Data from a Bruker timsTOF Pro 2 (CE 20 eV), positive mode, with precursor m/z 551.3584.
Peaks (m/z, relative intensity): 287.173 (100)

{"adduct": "[2M+Na]+", "formula": "C15H24N2O2", "fragments": "287.173 C15H24N2NaO2+"}
